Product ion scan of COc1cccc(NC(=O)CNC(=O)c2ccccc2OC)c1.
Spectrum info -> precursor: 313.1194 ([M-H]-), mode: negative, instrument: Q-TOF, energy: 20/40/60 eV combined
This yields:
313.1195 100 C17H17N2O4-
107.0382 56 C6H5NO-
122.0614 44 C7H8NO-
190.0514 34 C10H8NO3-
205.0616 23 C10H9N2O3-
175.0273 19 C9H5NO3-
134.0248 13 C7H4NO2-
119.0506 10 C8H7O-
177.0680 7 C9H9N2O2-
132.0454 5 C8H6NO-
102.0351 3 C7H4N-
146.0613 2 C9H8NO-
